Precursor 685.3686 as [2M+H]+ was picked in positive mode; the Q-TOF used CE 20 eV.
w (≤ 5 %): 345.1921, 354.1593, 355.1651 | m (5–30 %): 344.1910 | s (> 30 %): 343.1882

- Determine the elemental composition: C17H22N6O2
- Give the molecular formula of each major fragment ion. 343.1882 C17H23N6O2+
